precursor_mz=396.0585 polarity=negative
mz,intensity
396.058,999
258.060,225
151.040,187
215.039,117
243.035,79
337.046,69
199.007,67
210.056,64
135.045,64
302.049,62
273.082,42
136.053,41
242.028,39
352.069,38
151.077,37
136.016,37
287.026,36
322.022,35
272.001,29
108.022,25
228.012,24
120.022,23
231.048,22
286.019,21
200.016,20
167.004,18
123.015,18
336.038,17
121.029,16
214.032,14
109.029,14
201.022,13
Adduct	[M-H]-
Formula	C17H19NO6S2
Smiles	COc1cc(C)c(S(=O)(=O)Nc2ccc(C(=O)O)cc2SC)cc1OC
Name	4-(4,5-dimethoxy-2-methylbenzenesulfonamido)-3-(methylsulfanyl)benzoic acid
Instrument	Bruker timsTOF Pro 2
Collision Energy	stepped 20/40/60 eV
Ccs	187.9
